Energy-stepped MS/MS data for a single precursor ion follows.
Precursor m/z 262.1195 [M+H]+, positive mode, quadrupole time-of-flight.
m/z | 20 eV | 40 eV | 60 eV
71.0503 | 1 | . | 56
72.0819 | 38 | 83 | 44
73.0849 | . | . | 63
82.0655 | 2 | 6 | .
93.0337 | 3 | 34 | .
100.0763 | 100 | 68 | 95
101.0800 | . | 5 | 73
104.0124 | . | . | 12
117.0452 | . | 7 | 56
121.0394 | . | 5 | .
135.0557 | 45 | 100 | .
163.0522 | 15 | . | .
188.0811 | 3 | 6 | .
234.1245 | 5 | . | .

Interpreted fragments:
163.0522 C8H7N2O2+, 135.0557 C7H7N2O+, 117.0452 C7H5N2+, 100.0763 C5H10NO+, 93.0337 C6H5O+, 72.0819 C4H10N+, 71.0503 C4H7O+
State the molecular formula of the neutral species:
C13H15N3O3
Which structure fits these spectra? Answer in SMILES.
Oc1cccc(-c2noc(CNC3CCOC3)n2)c1
